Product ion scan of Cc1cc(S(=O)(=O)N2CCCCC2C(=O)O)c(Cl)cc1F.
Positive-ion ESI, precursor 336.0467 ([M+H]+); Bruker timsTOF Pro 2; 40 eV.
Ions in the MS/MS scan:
high [over 30%]	143.007; 159.001; 171.013; 206.969
mid [5 to 30%]	84.081; 107.030; 131.007; 290.041
low [up to 5%]	82.067
